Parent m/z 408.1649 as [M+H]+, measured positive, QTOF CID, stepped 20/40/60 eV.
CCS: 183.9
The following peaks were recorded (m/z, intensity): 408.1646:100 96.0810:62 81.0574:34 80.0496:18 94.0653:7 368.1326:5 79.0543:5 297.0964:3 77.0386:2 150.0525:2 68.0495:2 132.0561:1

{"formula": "C19H20F3N5O2", "smiles": "C#CCCN(C)CC(=O)N1CCC(c2nc(-c3ccccn3)no2)(C(F)(F)F)C1"}
